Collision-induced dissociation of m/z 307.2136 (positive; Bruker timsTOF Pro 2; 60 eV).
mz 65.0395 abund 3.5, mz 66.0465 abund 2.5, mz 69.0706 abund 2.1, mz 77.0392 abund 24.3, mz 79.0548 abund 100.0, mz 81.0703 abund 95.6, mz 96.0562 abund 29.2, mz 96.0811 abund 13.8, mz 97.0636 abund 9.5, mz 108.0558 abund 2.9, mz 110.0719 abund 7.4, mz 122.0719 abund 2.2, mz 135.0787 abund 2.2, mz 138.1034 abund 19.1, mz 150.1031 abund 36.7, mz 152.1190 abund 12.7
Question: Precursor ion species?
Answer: [M+H]+
Question: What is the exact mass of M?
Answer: 306.2056
Question: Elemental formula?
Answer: C16H26N4O2
Question: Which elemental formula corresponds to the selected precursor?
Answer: C16H27N4O2+
Question: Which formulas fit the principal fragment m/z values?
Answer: 152.1190 C8H14N3+, 150.1031 C8H12N3+, 138.1034 C7H12N3+, 96.0811 C6H10N+, 96.0562 C4H6N3+, 81.0703 C6H9+, 79.0548 C6H7+, 77.0392 C6H5+
Question: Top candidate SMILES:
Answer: C1CC(CCOC)(C(=O)NCc2nnc3n2CCCCC3)C1
